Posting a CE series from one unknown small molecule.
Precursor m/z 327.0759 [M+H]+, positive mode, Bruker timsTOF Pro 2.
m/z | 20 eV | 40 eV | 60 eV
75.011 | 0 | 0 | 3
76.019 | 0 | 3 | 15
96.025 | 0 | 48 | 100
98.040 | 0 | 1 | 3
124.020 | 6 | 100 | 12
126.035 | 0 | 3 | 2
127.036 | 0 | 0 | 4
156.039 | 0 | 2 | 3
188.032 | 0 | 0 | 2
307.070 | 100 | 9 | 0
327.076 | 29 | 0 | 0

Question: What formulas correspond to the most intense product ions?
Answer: 307.070 C15H10F3N2O2+; 124.020 C6H3FNO+
Question: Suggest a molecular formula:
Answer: C15H10F4N2O2
Question: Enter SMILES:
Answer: O=C(c1cncc(F)c1)N1CCOc2ccc(C(F)(F)F)cc21
